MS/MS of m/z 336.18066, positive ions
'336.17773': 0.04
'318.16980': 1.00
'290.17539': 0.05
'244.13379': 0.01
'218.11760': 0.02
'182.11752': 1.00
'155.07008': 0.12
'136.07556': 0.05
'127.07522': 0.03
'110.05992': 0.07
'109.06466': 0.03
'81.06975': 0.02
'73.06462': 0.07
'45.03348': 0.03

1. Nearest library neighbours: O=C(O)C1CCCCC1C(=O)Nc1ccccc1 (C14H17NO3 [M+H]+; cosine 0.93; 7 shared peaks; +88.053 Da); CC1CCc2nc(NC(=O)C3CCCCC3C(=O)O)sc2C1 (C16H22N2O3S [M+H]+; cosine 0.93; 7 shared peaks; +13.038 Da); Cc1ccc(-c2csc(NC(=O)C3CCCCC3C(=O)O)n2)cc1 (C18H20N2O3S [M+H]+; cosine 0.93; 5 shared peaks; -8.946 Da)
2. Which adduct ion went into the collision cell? [M+H]+
3. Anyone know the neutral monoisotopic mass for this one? 335.1733
4. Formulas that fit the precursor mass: C18H25NO5 (+0.3 ppm), C13H26ClN5O3 (+2.9 ppm), C11H22F5N5O (-3.2 ppm); 14 CHNOPSFCl formulas within 5 ppm
5. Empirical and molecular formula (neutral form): C18H25NO5
6. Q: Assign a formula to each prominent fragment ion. 318.16980 C18H24NO4+, 182.11752 C10H16NO2+, 155.07008 C8H11O3+, 110.05992 C6H8NO+, 73.06462 C4H9O+
7. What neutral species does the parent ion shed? H2O (water) to 318.16980
8. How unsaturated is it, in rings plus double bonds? 7
9. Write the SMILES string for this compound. CCOCCOc1cccc(NC(=O)C2CCCCC2C(=O)O)c1
10. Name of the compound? 2-{[3-(2-ethoxyethoxy)anilino]carbonyl}cyclohexanecarboxylic acid
11. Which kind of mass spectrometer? Orbitrap ID-X
12. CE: NCE 20
